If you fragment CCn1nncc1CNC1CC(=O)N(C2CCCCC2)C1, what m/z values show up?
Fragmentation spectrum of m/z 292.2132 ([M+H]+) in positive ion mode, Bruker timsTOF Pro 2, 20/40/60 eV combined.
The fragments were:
Intense (30-100%) at m/z 84.045, 98.072, 113.071, 195.149, 264.208, 292.214.
Moderate (5-30%) at m/z 70.040, 99.092, 137.071, 153.139, 166.123, 182.130.
Faint (0-5%) at m/z 70.065, 82.066, 94.066, 97.078, 110.060, 125.108, 165.103, 219.149.
